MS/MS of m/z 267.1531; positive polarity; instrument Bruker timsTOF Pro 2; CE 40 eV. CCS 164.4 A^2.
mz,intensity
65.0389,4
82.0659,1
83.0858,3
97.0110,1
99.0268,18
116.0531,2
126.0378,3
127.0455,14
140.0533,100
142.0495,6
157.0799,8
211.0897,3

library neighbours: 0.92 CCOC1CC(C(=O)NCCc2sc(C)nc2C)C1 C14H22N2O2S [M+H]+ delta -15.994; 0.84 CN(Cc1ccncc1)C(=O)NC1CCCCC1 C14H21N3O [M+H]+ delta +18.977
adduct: [M+H]+
candidate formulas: C14H22N2OS (+2.0 ppm), C11H23FN2O2S (-2.3 ppm), C9H17F3N6 (-3.2 ppm), C7H19FN8S (+7.8 ppm), C15H23O2P (+8.5 ppm); 14 CHNOPSFCl formulas within 10 ppm
formula: C14H22N2OS
smiles: Cc1nc(C)c(CCNC(=O)C2CC(C)(C)C2)s1
name: N-[2-(2,4-dimethyl-1,3-thiazol-5-yl)ethyl]-3,3-dimethylcyclobutane-1-carboxamide
